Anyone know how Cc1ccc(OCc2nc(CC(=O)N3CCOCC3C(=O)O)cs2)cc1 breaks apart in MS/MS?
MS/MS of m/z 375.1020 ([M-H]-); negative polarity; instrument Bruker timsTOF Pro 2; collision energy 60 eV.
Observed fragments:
strong (>30%): 107.049 130.051
medium (5-30%): 96.974 136.993
weak (<5%): 68.979 70.983 95.967 106.041
